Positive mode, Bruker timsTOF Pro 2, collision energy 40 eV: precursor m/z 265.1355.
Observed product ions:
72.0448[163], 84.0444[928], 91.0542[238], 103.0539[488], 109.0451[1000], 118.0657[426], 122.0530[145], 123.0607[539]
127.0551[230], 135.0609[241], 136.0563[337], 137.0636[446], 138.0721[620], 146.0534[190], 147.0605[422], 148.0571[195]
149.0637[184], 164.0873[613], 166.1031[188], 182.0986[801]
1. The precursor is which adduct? [M+H]+
2. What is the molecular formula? C14H17FN2O2
3. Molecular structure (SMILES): NC1(C(=O)N2CCOC(c3ccccc3F)C2)CC1
